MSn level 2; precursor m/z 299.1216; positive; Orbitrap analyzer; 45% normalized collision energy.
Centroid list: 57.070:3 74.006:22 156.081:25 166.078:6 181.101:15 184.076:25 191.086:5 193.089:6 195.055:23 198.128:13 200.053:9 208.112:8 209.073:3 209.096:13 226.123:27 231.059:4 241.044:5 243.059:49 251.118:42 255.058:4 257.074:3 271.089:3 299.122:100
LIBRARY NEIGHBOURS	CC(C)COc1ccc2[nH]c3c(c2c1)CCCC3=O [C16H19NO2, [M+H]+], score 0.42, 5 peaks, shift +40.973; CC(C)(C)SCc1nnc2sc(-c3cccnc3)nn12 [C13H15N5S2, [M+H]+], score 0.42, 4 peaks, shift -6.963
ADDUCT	[M+H]+
CANDIDATE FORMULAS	C9H20ClFN6S (+0.2 ppm), C17H18N2OS (+1.1 ppm), C15H20FO3P (+3.1 ppm), C14H16F6 (-4.3 ppm), C22H15F (-4.9 ppm); 19 CHNOPSFCl formulas within 5 ppm
FORMULA	C17H18N2OS
PRECURSOR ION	C17H19N2OS+
DIAGNOSTIC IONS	57.070 = butyl cation
CLASS	Organoheterocyclic compounds / Diazanaphthalenes
GROUPS	thioether; benzene ring; pyrimidine
SMILES	CSc1nc(=O)c2c([nH]1)-c1ccccc1CC21CCCC1
